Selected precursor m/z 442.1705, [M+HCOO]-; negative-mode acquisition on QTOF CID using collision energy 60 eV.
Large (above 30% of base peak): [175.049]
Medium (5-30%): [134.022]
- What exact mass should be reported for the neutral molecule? 397.1726
- Parent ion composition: C19H23F3N5O4-
- Assigned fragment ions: 175.049 C7H6F3N2-
- Interpret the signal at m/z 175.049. C7H6F3N2-
- Which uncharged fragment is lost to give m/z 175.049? C12H17N3O4
- Proposed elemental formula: C18H22F3N5O2
- What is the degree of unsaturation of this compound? 9
- Does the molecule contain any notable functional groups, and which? alcohol; pyridine; trifluoromethyl
- Structure, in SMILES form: C1Cn2c(nnc2C2CC(O)C(CNc3cc(C(F)(F)F)cc(C)n3)C2)CO1
